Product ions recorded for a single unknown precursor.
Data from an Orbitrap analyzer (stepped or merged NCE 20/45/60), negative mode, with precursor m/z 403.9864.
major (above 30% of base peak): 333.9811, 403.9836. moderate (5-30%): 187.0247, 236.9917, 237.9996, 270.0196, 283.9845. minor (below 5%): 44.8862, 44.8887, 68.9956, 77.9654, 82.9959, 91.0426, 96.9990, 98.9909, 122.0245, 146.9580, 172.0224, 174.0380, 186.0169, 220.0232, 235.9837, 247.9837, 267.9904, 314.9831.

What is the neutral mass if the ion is [M-H]-? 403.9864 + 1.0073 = 404.9937 Da.
110 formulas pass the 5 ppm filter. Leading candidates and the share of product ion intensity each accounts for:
C18H9F2NO4S2 -1.1 ppm, 96%
C9H11F3N5O4PS2 -1.3 ppm, 97%
C15H7F4NO6S +1.6 ppm, 96%
C13H9F6NO3S2 +2.2 ppm, 97%
Fragments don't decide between C13H9F6NO3S2 and C9H11F3N5O4PS2 here. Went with C13H9F6NO3S2 (+2.2 ppm, RDBE 7).
Explaining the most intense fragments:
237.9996 C10H8NO2S2-, loss of C3F6O
236.9917 C10H7NO2S2-, loss of C3HF6O
82.9959 C4H3S-, loss of C9H5F6NO3S
Assign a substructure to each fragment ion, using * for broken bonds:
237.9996 *c1ccc(NS(=O)(=O)c2cccs2)cc1
236.9917 *c1ccc(NS(=O)(=O)c2cccs2)cc1
82.9959 *c1cccs1
Output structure O=S(=O)(Nc1ccc(C(O)(C(F)(F)F)C(F)(F)F)cc1)c1cccs1, formula C13H9F6NO3S2.
Class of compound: Sulfanilides
